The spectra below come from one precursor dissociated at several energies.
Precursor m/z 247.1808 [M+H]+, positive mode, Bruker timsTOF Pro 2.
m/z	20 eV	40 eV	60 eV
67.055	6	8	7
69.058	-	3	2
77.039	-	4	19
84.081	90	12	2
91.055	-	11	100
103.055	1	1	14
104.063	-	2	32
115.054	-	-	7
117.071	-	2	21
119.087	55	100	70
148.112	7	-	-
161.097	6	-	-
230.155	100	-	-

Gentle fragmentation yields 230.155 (C15H20NO+) as the main ion, while stronger fragmentation makes 91.055 (C7H7+) the main ion.
Q: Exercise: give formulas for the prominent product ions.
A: 230.155 C15H20NO+, 119.087 C9H11+, 117.071 C9H9+, 104.063 C8H8+, 103.055 C8H7+, 91.055 C7H7+, 84.081 C5H10N+, 77.039 C6H5+
Q: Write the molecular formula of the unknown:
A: C15H22N2O
Q: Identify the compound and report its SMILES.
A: Cc1ccc(C)c(CC(=O)NCC(N)C2CC2)c1
Q: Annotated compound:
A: N-(2-amino-2-cyclopropylethyl)-2-(2,5-dimethylphenyl)acetamide
